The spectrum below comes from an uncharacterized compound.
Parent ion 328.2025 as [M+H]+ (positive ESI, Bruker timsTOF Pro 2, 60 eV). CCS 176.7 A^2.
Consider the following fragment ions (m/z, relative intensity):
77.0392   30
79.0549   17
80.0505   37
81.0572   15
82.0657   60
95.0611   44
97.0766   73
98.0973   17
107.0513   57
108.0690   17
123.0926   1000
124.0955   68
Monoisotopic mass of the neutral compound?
327.1947
Which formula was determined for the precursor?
C19H26N3O2+
Can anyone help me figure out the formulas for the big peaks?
123.0926 C7H11N2+, 97.0766 C5H9N2+, 82.0657 C5H8N+
The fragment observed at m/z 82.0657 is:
C5H8N+
Lost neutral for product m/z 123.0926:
C12H15NO2
Characteristic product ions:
77.0392 = phenyl
Which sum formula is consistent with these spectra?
C19H25N3O2
Index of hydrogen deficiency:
9
Detected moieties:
amide, benzene ring, pyrazole
Predicted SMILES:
Cc1cc(C)n(C(C)C(=O)N2Cc3ccccc3OC(C)(C)C2)n1
